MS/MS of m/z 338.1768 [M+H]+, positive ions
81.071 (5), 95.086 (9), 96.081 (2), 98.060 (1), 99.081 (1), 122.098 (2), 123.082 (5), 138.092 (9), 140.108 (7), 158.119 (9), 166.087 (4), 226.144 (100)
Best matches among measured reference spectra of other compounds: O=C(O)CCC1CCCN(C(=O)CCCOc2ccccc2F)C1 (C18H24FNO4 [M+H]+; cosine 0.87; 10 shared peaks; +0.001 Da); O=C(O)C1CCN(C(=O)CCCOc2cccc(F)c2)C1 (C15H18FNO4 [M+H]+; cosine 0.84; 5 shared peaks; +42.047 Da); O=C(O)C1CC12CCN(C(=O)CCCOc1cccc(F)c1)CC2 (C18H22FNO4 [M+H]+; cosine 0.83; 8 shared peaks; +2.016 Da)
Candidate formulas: C18H24FNO4 (+1.7 ppm), C12H28N5O2PS (-1.8 ppm), C13H27N3O5S (+7.1 ppm), C13H22F3N5O2 (-9.0 ppm); 34 CHNOPSFCl formulas within 10 ppm
What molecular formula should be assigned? C18H24FNO4
SMILES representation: N1(C(=O)CCCOc2ccc(F)cc2)CCC(CCC(=O)O)CC1
Instrument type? Bruker timsTOF Pro 2
Which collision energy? 40 eV
CCS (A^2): 187.0
